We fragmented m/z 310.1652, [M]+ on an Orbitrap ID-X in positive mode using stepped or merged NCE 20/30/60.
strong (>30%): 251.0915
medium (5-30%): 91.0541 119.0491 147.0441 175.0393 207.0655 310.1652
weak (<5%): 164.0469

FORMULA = C16H24NO5+
PRECURSOR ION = C16H24NO5+
FRAGMENTS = 251.0915 C13H15O5+; 147.0441 C9H7O2+; 119.0491 C8H7O+
NEUTRAL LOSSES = C3H9N (trimethylamine) to 251.0915
DIAGNOSTIC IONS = 147.0441 = coumaroyl acylium, 91.0541 = benzyl/tropylium
CLASS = Hydroxycinnamic acids and derivatives
GROUPS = ester, phenol, methoxy, quaternary ammonium, benzene ring
SMILES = COc1cc(C=CC(=O)OCC[N+](C)(C)C)cc(OC)c1O
NAME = sinapine iodide
REPORTED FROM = Arabidopsis thaliana, Brassica napus, Isatis quadrialata, among others
